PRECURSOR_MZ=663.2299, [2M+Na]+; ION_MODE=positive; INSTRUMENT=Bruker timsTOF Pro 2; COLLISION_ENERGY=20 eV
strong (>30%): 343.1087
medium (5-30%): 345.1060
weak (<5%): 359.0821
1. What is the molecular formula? C16H20N2O3S
2. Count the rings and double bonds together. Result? 8
